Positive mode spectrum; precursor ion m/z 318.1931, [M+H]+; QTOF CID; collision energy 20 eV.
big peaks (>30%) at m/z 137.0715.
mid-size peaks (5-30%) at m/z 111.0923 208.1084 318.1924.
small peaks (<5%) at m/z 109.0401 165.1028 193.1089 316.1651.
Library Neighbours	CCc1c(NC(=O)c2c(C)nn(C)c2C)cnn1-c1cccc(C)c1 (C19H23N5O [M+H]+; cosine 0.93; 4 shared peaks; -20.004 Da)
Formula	C16H23N5O2
Fragments	208.1084 C10H14N3O2+; 137.0715 C7H9N2O+; 111.0923 C6H11N2+
Name	1-ethyl-5-methyl-N-[(1S,3R)-3-[(5-methyl-1,3,4-oxadiazol-2-yl)methyl]cyclopentyl]-1H-pyrazole-4-carboxamide
Smiles	CCn1ncc(C(=O)NC2CCC(Cc3nnc(C)o3)C2)c1C
